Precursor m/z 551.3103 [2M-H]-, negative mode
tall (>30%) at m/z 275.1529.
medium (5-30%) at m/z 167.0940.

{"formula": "C14H20N4O2", "precursor_ion": "C28H39N8O4-", "rdbe": "7", "groups": "amide, piperidine", "smiles": "O=C(C1CC2CC2C1)N1CCC(c2nc(=O)[nH][nH]2)CC1", "instrument": "Bruker timsTOF Pro 2", "collision_energy": "stepped 20/40/60 eV", "ccs": "245.2"}
